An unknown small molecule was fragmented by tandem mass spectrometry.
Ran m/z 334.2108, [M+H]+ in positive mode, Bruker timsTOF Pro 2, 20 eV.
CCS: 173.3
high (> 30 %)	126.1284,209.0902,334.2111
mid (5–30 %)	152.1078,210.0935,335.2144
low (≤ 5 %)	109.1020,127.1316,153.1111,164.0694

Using [M+H]+, the arithmetic 334.2108 - 1.0073 gives 333.2035 Da for M.
Mass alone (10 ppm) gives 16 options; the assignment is C16H26F3N3O, error +2.2 ppm, RDBE 4.
Annotated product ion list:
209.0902 C8H12F3N2O+, loss of C8H15N
152.1078 C9H14NO+, loss of C7H13F3N2
126.1284 C8H16N+, loss of C8H11F3N2O
Rough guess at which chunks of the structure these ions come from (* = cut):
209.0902 *C(=O)NCC1CCN(CC(F)(F)F)C1
152.1078 *C(=O)N1CCCC2CCCC21
126.1284 *N1CCCC2CCCC21
ID: O=C(NCC1CCN(CC(F)(F)F)C1)N1CCCC2CCCC21  FORMULA: C16H26F3N3O
